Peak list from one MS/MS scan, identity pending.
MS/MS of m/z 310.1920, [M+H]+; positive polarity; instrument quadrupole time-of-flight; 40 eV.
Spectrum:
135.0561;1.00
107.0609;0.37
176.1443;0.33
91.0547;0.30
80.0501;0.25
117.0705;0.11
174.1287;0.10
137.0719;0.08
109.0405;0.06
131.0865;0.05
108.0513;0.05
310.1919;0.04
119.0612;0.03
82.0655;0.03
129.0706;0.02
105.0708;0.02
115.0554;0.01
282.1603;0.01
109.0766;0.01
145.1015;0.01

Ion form [M+H]+; neutral M computed as 310.1920 - 1.0073 = 309.1847.
16 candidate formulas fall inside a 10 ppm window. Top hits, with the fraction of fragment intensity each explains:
C16H24FN3O2 -1.7 ppm, 97%
C19H23N3O +2.0 ppm, 97%
C16H27N3OS -8.9 ppm, 97%
Result: C19H23N3O (+2.0 ppm, RDBE 10). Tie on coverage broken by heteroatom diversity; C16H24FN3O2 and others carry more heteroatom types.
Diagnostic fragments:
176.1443 C12H18N+, loss of C7H6N2O
174.1287 C12H16N+, loss of C7H8N2O
137.0719 C7H9N2O+, loss of C12H15N
135.0561 C7H7N2O+, loss of C12H17N
117.0705 C9H9+, loss of C10H15N3O
109.0405 C5H5N2O+, loss of C14H19N
107.0609 C6H7N2+, loss of C13H17NO
91.0547 C7H7+, loss of C12H17N3O; benzyl/tropylium
80.0501 C5H6N+, loss of C14H18N2O
Fragment-to-structure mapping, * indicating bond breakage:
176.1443 *N1CCC(Cc2ccccc2)CC1
174.1287 *N1CCC(Cc2ccccc2)CC1
137.0719 *C(=O)c1c[nH]nc1C1CC1
135.0561 *C(=O)c1c[nH]nc1C1CC1
Structure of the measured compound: 4-benzyl-1-(3-cyclopropyl-1H-pyrazole-4-carbonyl)piperidine, C19H23N3O, O=C(c1c[nH]nc1C1CC1)N1CCC(Cc2ccccc2)CC1.
